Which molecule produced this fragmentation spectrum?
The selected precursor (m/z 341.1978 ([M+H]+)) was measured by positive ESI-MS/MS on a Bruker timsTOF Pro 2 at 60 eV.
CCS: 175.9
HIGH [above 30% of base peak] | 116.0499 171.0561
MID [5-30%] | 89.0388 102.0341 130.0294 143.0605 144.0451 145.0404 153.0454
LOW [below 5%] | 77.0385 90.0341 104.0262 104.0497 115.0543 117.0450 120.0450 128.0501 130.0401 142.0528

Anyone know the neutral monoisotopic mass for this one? 340.1899. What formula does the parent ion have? C19H25N4O2+. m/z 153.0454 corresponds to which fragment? C10H5N2+. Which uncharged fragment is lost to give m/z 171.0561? C9H18N2O. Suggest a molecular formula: C19H24N4O2. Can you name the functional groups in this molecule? amide, benzene ring, piperazine, pyrazole. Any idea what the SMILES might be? CC(C)(C)C(=O)N1CCN(C(=O)c2ccccc2-n2cccn2)CC1.
